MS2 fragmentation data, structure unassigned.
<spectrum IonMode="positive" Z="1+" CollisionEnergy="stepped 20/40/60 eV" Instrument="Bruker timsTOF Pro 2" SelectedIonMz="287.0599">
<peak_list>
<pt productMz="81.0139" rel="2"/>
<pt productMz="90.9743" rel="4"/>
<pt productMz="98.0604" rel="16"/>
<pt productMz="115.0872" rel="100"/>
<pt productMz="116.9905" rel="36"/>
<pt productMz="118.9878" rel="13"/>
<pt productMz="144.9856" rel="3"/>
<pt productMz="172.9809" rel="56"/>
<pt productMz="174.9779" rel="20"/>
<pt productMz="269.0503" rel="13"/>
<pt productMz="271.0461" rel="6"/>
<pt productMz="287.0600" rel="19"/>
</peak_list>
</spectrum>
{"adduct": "[M+H]+", "formula": "C12H12ClFN2O3", "name": "3-chloro-5-fluoro-2-hydroxy-N-(1-methyl-2-oxopyrrolidin-3-yl)benzamide", "smiles": "CN1CCC(NC(=O)c2cc(F)cc(Cl)c2O)C1=O"}
